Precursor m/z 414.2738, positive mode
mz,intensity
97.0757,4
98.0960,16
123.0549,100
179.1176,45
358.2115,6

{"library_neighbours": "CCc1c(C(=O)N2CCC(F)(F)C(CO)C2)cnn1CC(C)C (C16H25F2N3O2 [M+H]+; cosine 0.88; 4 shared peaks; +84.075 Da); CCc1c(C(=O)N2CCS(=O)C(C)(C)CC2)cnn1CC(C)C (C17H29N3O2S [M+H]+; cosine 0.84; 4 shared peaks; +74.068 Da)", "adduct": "[M+H]+", "neutral_mass": "413.2678", "formula": "C24H35N3O3", "fragments": "179.1176 C10H15N2O+, 123.0549 C6H7N2O+, 98.0960 C6H12N+", "rdbe": "9", "groups": "amide; benzene ring; pyrazole", "smiles": "CCOc1ccc(C2(CNC(=O)c3c(C)nn(C(C)(C)C)c3C)CCOCC2)cc1", "instrument": "Orbitrap ID-X", "collision_energy": "NCE 30"}
